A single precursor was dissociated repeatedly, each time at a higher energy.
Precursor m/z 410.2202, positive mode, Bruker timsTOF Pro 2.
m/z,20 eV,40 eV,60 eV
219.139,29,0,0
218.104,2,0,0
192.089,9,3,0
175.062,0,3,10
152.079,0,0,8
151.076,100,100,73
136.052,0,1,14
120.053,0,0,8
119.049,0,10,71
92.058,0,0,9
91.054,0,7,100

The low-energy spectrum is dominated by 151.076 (C9H11O2+), the high-energy spectrum by 91.054 (C7H7+).
What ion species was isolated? [M+H]+
Fragment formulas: 219.139 C14H19O2+, 175.062 C8H7N4O+, 151.076 C9H11O2+, 119.049 C8H7O+, 91.054 C7H7+
Assigned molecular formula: C22H27N5O3
Suggested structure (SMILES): n12nc(C(=O)NC(C)c3ccc(OC4CCCC4)c(OC)c3)nc1nc(C)cc2C
